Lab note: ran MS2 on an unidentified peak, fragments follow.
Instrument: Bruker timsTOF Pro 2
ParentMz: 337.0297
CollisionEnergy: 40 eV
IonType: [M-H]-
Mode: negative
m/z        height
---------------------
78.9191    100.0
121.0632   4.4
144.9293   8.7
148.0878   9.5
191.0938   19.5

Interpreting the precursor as [M-H]- gives M = 337.0297 + 1.0073, i.e. 338.0370 Da.
Allowing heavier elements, C13H15BrN4O2 fits at -2.5 ppm (RDBE 8).
Fragment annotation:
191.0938 C9H11N4O-, loss of C4H3BrO
148.0878 C8H10N3-, loss of C5H4BrNO2
144.9293 C4H2BrO-, loss of C9H12N4O
78.9191 Br-, loss of C13H14N4O2; bromide
Pretty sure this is o1ccc(C(=O)N2CCCCC2c2n[nH]c(C)n2)c1Br - formula checks out as C13H15BrN4O2.
